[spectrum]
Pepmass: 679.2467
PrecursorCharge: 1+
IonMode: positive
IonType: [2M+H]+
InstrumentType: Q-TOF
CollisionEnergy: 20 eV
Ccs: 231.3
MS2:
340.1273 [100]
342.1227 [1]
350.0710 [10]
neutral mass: 339.1195
formula: C16H16F3N3O2
